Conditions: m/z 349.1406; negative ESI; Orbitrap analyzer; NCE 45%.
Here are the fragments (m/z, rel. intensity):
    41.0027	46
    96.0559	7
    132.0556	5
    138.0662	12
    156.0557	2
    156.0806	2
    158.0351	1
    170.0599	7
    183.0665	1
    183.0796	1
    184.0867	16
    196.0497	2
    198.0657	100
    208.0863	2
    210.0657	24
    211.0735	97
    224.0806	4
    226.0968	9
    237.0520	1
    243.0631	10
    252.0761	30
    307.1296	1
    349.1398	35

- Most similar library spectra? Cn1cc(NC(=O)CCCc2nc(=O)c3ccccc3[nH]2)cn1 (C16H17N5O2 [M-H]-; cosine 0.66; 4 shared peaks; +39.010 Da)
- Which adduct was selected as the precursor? [M-H]-
- Exact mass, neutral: 350.1491
- Neutral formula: C18H18N6O2
- Which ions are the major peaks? 252.0761 C14H10N3O2-; 226.0968 C13H12N3O-; 184.0867 C11H10N3-; 138.0662 C6H8N3O-; 41.0027 C2HO-
- Moieties: amide; benzene ring; pyrazole; pyrimidine
- Any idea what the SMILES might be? c1(NC(=O)CCc2c(C)nc3c4ccccc4[nH]n3c2=O)cnn(C)c1
- Proposed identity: EiM08-38283
